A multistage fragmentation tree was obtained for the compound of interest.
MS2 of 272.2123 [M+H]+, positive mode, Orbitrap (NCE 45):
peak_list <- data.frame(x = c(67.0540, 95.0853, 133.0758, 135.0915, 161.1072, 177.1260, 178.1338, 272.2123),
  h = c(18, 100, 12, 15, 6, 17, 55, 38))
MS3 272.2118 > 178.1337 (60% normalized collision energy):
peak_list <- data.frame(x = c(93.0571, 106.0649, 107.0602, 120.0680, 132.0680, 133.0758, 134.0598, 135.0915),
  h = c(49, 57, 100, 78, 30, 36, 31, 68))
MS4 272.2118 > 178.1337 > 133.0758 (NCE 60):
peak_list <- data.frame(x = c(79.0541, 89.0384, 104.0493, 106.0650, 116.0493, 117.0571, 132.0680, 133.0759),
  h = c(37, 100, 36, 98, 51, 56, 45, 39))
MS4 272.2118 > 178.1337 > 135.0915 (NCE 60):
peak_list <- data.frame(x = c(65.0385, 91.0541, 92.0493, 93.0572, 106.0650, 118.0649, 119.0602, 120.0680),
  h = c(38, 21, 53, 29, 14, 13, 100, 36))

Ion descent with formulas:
C17H26N3+ -(C7H10)-> C10H16N3+ -(C2H7N)-> C8H9N2+
C17H26N3+ -(C7H10)-> C10H16N3+ -(C2H5N)-> C8H11N2+
Question: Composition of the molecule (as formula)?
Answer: C17H25N3
Question: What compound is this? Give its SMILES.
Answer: Nc1ccc(N2CCN(C3CC4CCC3C4)CC2)cc1
